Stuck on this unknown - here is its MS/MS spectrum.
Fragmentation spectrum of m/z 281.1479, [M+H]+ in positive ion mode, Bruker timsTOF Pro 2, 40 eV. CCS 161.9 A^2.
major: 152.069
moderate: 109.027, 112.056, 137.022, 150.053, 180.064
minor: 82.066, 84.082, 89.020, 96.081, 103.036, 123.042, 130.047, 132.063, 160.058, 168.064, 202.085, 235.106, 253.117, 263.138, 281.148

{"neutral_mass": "280.1399", "precursor_ion": "C12H20F3N2O2+", "fragments": "180.064 C7H9F3NO+, 152.069 C6H9F3N+, 137.022 C5H4F3O+", "formula": "C12H19F3N2O2", "rdbe": "3", "groups": "amide; alcohol; tertiary amine; pyrrolidine; trifluoromethyl", "smiles": "CN1CC(C(=O)NCC2(O)CCC2)C(C(F)(F)F)C1", "name": "(3S,4S)-N-[(1-hydroxycyclobutyl)methyl]-1-methyl-4-(trifluoromethyl)pyrrolidine-3-carboxamide"}
